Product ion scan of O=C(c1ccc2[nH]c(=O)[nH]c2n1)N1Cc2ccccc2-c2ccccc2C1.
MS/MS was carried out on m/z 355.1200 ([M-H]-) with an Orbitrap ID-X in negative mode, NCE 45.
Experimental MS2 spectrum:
41.9981; 41
107.0246; 60
133.0276; 66
134.0355; 999
177.0412; 186
355.1197; 201
